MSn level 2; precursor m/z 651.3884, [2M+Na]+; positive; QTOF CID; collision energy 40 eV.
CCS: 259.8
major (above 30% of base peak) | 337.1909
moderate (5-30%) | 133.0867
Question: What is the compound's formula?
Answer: C19H26N2O2
